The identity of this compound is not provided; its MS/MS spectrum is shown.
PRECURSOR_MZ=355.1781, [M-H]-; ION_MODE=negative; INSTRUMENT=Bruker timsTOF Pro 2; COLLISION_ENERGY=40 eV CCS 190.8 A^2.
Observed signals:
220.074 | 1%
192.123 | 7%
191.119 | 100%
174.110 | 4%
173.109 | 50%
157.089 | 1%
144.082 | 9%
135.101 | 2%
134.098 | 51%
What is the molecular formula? C19H24N4O3
Structural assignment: c1(NC(=O)CNC(=O)NCc2cccnc2OC)c(C)cc(C)cc1C
